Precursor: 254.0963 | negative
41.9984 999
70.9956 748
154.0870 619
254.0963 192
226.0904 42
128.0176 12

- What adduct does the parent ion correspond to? [M-H]-
- Composition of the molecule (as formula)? C11H17N3O2S
- Which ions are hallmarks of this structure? 41.9984 = cyanate
- IHD? 5
- functional_groups: amide; alcohol
- Structure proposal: Cc1nnsc1C(=O)NCC1(O)CCCCC1
- MS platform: Orbitrap ID-X, MSn scans merged into one pseudo-MS2
- Collision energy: merged NCE 15/20/30/40/60
